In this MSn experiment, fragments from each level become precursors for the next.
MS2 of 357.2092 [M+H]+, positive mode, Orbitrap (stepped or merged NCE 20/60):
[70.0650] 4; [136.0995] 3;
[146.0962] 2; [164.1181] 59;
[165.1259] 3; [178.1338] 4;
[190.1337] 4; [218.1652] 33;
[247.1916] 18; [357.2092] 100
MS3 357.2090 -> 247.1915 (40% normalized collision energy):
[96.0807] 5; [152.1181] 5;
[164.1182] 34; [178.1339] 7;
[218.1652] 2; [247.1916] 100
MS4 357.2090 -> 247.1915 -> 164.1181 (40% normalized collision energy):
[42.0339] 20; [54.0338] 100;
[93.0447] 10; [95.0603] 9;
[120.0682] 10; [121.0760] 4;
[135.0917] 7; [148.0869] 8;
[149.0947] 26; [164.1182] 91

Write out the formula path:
C17H27F2N4O2+ -(C3H4F2O2)-> C14H23N4+ -(C5H9N)-> C9H14N3+
FORMULA	C17H26F2N4O2
SMILES	C1CN(c2cc(C)nc(C(C)C)n2)CCC1N(C)C(=O)COC(F)F
